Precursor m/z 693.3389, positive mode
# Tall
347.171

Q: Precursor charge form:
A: [2M+H]+
Q: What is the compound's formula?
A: C17H22N4O4
Q: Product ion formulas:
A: 347.171 C17H23N4O4+
Q: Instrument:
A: Bruker timsTOF Pro 2
Q: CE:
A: 20 eV
Q: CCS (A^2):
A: 254.3
